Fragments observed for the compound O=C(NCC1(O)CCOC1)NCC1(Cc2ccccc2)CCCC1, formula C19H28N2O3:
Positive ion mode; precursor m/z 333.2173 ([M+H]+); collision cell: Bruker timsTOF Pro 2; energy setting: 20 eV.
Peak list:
moz=118.087 | rel=100 | ann=C5H12NO2+; moz=333.218 | rel=59 | ann=C19H29N2O3+; moz=100.076 | rel=29 | ann=C5H10NO+; moz=315.208 | rel=11 | ann=C19H27N2O2+; moz=83.050 | rel=5 | ann=C5H7O+
moz=190.160 | rel=3 | ann=C13H20N+; moz=71.050 | rel=3 | ann=C4H7O+
CCS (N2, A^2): 263.8
